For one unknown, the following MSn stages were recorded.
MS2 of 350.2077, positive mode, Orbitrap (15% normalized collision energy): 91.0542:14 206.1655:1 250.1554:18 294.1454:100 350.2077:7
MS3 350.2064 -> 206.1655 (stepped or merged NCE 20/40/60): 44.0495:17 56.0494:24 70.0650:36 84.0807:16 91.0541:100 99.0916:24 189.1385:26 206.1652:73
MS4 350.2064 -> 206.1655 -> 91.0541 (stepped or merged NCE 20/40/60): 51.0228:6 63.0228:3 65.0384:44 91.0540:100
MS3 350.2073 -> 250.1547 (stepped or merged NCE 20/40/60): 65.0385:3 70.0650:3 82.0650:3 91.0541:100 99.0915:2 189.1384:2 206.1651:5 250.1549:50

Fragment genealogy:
C18H28N3O4+ -(C6H8O4)-> C12H20N3+ -(C5H13N3)-> C7H7+
C18H28N3O4+ -(C5H8O2)-> C13H20N3O2+
{"adduct": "[M+H]+", "formula": "C18H27N3O4", "smiles": "CC(C)(C)OC(=O)N1CCC(NC(=O)OCc2ccccc2)C(N)C1"}
